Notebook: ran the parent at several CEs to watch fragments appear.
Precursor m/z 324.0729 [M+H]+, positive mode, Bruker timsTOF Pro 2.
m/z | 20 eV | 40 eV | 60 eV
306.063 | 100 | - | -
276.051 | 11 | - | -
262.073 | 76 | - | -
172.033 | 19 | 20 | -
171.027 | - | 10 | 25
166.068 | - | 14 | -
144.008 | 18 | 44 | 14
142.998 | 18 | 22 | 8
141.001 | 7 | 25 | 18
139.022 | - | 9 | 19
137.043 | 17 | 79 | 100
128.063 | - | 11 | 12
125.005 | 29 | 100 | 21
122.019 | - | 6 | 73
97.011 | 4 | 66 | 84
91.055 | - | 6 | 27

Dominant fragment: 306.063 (C15H16NO2S2+) at low energy, 137.043 (C8H9S+) at high energy.
fragments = 306.063 C15H16NO2S2+, 276.051 C14H14NOS2+, 262.073 C14H16NS2+, 166.068 C9H12NS+, 141.001 C6H5O2S+, 139.022 C7H7OS+, 137.043 C8H9S+, 125.005 C6H5OS+
formula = C15H17NO3S2
smiles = CN(Cc1ccc(S(C)=O)cc1)Cc1csc(C(=O)O)c1
name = 4-({[(4-methanesulfinylphenyl)methyl](methyl)amino}methyl)thiophene-2-carboxylic acid
